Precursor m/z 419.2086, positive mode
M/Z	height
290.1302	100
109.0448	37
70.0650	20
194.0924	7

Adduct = [M+H]+
Candidate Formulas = C21H27FN4O4 (-0.7 ppm), C15H35ClN4O5S (-0.8 ppm), C22H23FN8 (-3.9 ppm), C18H27N8O2P (+4.5 ppm); 61 CHNOPSFCl formulas within 5 ppm
Formula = C21H27FN4O4
Fragments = 290.1302 C15H17FN3O2+, 194.0924 C9H12N3O2+, 109.0448 C7H6F+, 70.0650 C4H8N+
Diagnostic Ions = 109.0448 = fluorobenzyl
Smiles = O=C(CN1CCC2(CC1)NC(=O)N(Cc1ccc(F)cc1)C2=O)NCC1CCCO1
Instrument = Orbitrap ID-X
Collision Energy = NCE 60
